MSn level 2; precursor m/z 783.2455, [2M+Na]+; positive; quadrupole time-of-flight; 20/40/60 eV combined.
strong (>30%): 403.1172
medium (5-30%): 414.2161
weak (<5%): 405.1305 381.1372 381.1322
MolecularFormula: C20H17FN4O3.
